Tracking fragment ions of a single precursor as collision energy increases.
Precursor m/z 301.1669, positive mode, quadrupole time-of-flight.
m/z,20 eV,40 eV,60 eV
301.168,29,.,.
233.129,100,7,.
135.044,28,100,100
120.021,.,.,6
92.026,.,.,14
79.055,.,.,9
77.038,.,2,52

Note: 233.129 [C13H17N2O2+] is the top peak at low CE, replaced by 135.044 [C8H7O2+] once the energy is high.
Which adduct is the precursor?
[M+H]+
Main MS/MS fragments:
233.129 C13H17N2O2+; 135.044 C8H7O2+; 92.026 C4H2N3+; 77.038 C6H5+
Neutral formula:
C16H20N4O2
Can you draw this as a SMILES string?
COc1ccccc1C(=O)N1CCN(C)C(c2ncc[nH]2)C1
